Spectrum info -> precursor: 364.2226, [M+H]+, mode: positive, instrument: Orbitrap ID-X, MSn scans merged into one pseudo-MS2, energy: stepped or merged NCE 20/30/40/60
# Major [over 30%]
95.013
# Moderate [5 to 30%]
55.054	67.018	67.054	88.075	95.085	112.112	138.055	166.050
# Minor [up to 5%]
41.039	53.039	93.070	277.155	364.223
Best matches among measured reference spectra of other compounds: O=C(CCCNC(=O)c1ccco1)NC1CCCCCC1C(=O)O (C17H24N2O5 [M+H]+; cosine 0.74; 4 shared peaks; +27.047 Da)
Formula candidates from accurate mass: C19H29N3O4 (-1.3 ppm), C14H29F4N3O3 (+2.3 ppm), C20H30FN3S (+2.4 ppm), C12H29N9O2S (-3.2 ppm); 14 CHNOPSFCl formulas within 5 ppm
State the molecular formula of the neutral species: C19H29N3O4
For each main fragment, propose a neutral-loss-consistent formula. 138.055 C7H8NO2+, 95.085 C7H11+, 95.013 C5H3O2+, 67.018 C4H3O+, 55.054 C4H7+
What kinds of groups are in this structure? amide, tertiary amine, morpholine, furan
Connectivity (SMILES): CC(NC(=O)c1ccoc1)C(=O)NCC1(N2CCOCC2)CCCCC1
